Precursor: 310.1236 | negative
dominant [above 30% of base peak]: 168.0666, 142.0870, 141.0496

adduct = [M-H]-
formula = C14H21N3O3S
fragments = 168.0666 C8H10NO3-, 142.0870 C7H12NO2-, 141.0496 C6H9N2S-
smiles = CC(C)c1cnc(NC(=O)NC2CCC(C(=O)O)CC2)s1
instrument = Bruker timsTOF Pro 2
collision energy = 20 eV
ccs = 181.7
